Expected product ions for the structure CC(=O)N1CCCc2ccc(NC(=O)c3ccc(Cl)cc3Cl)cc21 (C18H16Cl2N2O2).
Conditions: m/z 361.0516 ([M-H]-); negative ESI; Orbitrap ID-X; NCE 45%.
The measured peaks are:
dominant (over 30%): 144.9609 [C6H3Cl2-]; 173.0710 [C10H9N2O-]
intermediate (5 to 30%): 65.9978; 215.0815 [C12H11N2O2-]; 361.0512 [C18H15Cl2N2O2-]
minor (up to 5%): 41.9980 [CNO-]; 171.0555 [C10H7N2O-]
